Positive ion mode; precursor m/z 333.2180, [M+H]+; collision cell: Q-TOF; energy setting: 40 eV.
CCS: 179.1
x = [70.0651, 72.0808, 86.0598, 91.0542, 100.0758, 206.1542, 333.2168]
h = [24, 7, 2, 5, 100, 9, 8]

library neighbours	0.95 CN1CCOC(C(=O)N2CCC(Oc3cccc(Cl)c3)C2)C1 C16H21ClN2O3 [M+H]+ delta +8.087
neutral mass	332.2100
candidate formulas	C16H29FN2O4 (-1.2 ppm), C19H28N2O3 (+2.2 ppm), C14H29ClN6O (+4.8 ppm), C17H25FN6 (-5.3 ppm); 19 CHNOPSFCl formulas within 10 ppm
formula	C19H28N2O3
precursor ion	C19H29N2O3+
diagnostic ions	100.0758 = methylene-morpholinium, 91.0542 = benzyl/tropylium, 70.0651 = pyrrolinium (proline/pyrrolidine immonium)
rdbe	7
groups	amide, tertiary amine, benzene ring, morpholine, pyrrolidine
smiles	CN1CCOC(C(=O)N2CCC(OCCCc3ccccc3)C2)C1
